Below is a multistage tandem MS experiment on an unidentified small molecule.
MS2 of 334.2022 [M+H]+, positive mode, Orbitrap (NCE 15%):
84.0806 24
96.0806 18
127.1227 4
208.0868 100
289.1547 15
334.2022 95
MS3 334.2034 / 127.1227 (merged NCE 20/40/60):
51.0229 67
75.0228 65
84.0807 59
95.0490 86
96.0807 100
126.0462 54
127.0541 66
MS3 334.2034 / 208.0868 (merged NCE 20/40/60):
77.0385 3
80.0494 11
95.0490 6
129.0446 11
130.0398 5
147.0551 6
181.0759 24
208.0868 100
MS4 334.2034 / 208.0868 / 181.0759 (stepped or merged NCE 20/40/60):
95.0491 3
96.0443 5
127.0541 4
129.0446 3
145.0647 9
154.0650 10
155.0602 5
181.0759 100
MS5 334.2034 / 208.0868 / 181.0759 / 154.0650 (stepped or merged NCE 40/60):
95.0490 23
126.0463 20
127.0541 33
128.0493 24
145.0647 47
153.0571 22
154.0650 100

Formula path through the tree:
C20H24N5+, minus C13H9N3 gives C7H15N2+
C20H24N5+, minus C7H14N2 gives C13H10N3+, minus CHN gives C12H9N2+, minus CHN gives C11H8N+
- Proposed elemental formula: C20H23N5
- Molecular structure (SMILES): C(C1CCN(C)C1)N(C)c1nc(-c2cccnc2)nc2ccccc12
